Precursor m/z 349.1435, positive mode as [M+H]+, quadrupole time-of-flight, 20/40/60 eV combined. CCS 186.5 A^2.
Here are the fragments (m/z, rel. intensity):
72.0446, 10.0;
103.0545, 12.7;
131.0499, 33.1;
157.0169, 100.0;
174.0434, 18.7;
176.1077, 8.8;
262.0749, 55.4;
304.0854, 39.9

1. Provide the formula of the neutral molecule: C17H21ClN4O2
2. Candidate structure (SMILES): Cc1c(Cl)c(C(=O)NC(CC(=O)N(C)C)c2ccccc2)nn1C
3. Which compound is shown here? 3-[(4-chloro-1,5-dimethyl-1H-pyrazol-3-yl)formamido]-N,N-dimethyl-3-phenylpropanamide
